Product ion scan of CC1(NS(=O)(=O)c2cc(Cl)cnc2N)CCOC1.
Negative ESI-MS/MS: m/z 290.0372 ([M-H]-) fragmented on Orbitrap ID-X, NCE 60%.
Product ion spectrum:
63.9620=41
91.0297=11
124.9907=6
127.0063=100
141.9935=6
164.0381=7
190.9682=9
205.9791=13
